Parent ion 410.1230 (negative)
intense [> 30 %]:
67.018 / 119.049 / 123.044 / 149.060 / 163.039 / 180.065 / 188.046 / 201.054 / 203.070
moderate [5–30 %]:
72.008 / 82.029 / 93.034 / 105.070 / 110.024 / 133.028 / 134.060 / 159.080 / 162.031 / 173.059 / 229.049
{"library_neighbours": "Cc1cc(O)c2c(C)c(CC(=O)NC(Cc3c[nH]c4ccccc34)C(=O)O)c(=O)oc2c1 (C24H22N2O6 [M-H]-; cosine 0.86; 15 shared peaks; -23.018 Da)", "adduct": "[M-H]-", "formula": "C22H21NO7", "fragments": "201.054 C12H9O3-, 188.046 C11H8O3-, 149.060 C9H9O2-", "class": "Carboxylic acids and derivatives / Amino acids, peptides, and analogues", "groups": "carboxylic acid; amide; phenol; benzene ring", "smiles": "Cc1cc(O)c2c(C)c(CC(=O)NC(Cc3ccc(O)cc3)C(=O)O)c(=O)oc2c1", "name": "EiM07-29502", "instrument": "Orbitrap ID-X", "collision_energy": "NCE 60%"}
